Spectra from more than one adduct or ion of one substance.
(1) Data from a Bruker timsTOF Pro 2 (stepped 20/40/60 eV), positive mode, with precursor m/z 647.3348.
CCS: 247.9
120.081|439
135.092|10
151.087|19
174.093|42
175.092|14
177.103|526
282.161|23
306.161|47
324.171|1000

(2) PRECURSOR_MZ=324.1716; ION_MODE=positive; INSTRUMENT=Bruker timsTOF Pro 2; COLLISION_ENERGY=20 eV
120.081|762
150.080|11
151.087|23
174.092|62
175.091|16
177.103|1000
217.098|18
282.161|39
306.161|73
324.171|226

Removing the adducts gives 323.1638 from 647.3348 as [2M+H]+, 323.1643 from 324.1716 as [M+H]+.
{"formula": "C19H21N3O2", "fragments": "from the [2M+H]+ precursor, 324.171 C19H22N3O2+; 306.161 C19H20N3O+; 177.103 C10H13N2O+; 174.093 C11H12NO+; 120.081 C8H10N+", "smiles": "CC(=O)Nc1cccc(NC2CCN(c3ccc(C)cc3)C2=O)c1"}
